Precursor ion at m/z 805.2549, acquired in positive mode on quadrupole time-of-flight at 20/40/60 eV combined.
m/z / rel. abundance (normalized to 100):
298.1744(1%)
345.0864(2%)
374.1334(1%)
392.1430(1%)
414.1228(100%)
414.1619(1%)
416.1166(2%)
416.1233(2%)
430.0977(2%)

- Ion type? [2M+Na]+
- Molecular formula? C22H18FN3O3
- Interpreted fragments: 414.1228 C22H18FN3NaO3+
